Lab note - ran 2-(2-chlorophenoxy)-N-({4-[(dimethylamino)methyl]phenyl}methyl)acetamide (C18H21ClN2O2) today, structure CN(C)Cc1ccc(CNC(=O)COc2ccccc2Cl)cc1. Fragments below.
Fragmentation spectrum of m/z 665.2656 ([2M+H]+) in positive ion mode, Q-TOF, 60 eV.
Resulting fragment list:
161.0855 -> I=100
160.0755 -> I=16 "C10H10NO+"
132.0811 -> I=14 "C9H10N+"
105.0712 -> I=10 "C8H9+"
120.0580 -> I=9
118.0655 -> I=8 "C8H8N+"
118.0771 -> I=8 "C9H10+"
107.0741 -> I=6 "C7H9N+"
119.0740 -> I=5 "C8H9N+"
113.0159 -> I=4 "C6H6Cl+"
Collision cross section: 253.3
